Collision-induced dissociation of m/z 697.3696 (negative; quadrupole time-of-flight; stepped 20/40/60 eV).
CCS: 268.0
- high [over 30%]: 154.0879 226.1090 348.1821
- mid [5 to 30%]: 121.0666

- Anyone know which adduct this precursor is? [2M-H]-
- Composition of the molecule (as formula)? C19H27NO5
- SMILES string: c1(OCCC(=O)N(CCC(=O)O)C2CCOCC2)cc(C)ccc1C
- Molecule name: 3-[3-(2,5-dimethylphenoxy)-N-(oxan-4-yl)propanamido]propanoic acid
